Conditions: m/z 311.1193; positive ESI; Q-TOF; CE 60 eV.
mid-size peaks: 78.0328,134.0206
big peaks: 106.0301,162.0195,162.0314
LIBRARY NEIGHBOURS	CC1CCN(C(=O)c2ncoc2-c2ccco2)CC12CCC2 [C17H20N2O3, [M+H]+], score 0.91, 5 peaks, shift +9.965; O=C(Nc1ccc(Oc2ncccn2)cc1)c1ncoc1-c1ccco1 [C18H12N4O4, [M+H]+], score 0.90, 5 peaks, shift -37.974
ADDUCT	[M+H]+
CANDIDATE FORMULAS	C20H19ClO (-1.4 ppm), C15H16F2N2O3 (-2.8 ppm), C10H22N4O3S2 (-4.2 ppm); 44 CHNOPSFCl formulas within 10 ppm
FORMULA	C15H16F2N2O3
FRAGMENTS	162.0195 C8H4NO3+; 78.0328 C5H4N+
RDBE	8
GROUPS	amide, benzene ring
NAME	N-[(4,4-difluorocyclohexyl)methyl]-2-oxo-2,3-dihydro-1,3-benzoxazole-4-carboxamide
SMILES	O=C(NCC1CCC(F)(F)CC1)c1cccc2oc(=O)[nH]c12
